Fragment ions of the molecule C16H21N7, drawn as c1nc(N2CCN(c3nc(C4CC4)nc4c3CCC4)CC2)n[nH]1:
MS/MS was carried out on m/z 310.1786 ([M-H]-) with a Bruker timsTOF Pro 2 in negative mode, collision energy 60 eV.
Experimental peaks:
S (>30%): [109.0525 [C4H5N4-], 174.1033 [C10H12N3-]]
M (5-30%): [107.0613, 108.0443 [C4H4N4-], 132.0567 [C7H6N3-], 172.0872 [C10H10N3-]]
W (<5%): [66.0343 [C4H4N-], 82.0284 [C2H2N4-], 83.0358 [C2H3N4-], 108.0556 [C5H6N3-], 130.0661 [C9H8N-], 158.0721 [C9H8N3-]]
CCS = 187.0
